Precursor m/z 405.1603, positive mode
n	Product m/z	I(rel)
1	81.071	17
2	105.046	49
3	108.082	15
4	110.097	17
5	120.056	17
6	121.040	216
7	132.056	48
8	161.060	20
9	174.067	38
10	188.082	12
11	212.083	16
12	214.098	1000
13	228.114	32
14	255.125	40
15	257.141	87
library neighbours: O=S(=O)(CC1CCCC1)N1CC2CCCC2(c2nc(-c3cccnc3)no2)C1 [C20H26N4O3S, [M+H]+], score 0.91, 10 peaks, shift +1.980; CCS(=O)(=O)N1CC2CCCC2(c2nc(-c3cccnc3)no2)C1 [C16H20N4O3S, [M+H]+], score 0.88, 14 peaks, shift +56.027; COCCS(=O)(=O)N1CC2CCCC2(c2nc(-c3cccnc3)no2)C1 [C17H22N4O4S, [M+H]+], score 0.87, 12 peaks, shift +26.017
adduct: [M+H]+
neutral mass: 404.1518
formula: C19H24N4O4S
smiles: O=S(=O)(C1CCOCC1)N1CC2CCCC2(c2nc(-c3cccnc3)no2)C1
name: 3-{5-[(3aS,6aS)-2-(oxane-4-sulfonyl)-octahydrocyclopenta[c]pyrrol-3a-yl]-1,2,4-oxadiazol-3-yl}pyridine
instrument: Bruker timsTOF Pro 2
collision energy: 60 eV
ccs: 195.9
